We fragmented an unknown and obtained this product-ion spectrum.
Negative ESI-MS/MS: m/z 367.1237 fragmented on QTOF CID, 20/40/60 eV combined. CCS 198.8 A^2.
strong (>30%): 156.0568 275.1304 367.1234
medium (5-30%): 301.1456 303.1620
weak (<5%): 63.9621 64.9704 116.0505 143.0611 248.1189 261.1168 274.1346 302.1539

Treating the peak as [M-H]- leaves a neutral of 367.1237 + 1.0073 = 368.1310 Da.
Note: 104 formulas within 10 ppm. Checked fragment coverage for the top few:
C10H22FN8O2PS +0.5 ppm, 100%
C19H20N4O2S +0.8 ppm, 100%
C16H21FN4O3S -2.3 ppm, 99%
C17H25N2O3PS -3.7 ppm, 100%
Result: C19H20N4O2S (+0.8 ppm, RDBE 12). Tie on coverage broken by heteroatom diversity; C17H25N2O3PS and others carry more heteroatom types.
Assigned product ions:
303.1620 C19H19N4-, loss of sulfur dioxide (O2S)
301.1456 C19H17N4-, loss of H2O2S
275.1304 C17H15N4-, loss of C2H4O2S
156.0568 C9H6N3-, loss of C10H13NO2S
Bond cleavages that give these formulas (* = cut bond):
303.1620 *CCCN(*)c1ccc(CNc2ncnc3ccc(C)cc23)cc1
301.1456 *CCCN(*)c1ccc(CNc2ncnc3ccc(C)cc23)cc1
275.1304 *CN(*)c1ccc(CNc2ncnc3ccc(C)cc23)cc1
156.0568 *Nc1ncnc2ccc(C)cc12
Hence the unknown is Cc1ccc2ncnc(NCc3ccc(N4CCCS4(=O)=O)cc3)c2c1, corresponding to C19H20N4O2S.
